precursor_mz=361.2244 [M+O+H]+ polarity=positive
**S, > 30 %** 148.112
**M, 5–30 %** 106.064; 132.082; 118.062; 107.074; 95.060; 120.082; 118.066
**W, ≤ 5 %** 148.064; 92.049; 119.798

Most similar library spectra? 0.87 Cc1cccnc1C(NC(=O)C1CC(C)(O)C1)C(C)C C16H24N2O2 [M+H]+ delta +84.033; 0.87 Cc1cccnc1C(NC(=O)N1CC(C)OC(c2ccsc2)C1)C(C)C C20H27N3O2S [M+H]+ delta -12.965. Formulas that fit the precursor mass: C19H28N4O2 (+2.9 ppm), C19H36OS2 (+4.2 ppm), C16H29F5N2 (-8.4 ppm), C17H27F3N4 (+10.0 ppm); 22 CHNOPSFCl formulas within 10 ppm. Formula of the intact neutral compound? C19H28N4O2. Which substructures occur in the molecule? lactam, urea, pyridine, piperazine. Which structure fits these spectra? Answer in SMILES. c1(C(NC(=O)N2CC(=O)NC3CCCCC32)C(C)C)ncccc1C. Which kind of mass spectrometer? Bruker timsTOF Pro 2. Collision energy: 60 eV. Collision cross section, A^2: 189.1.
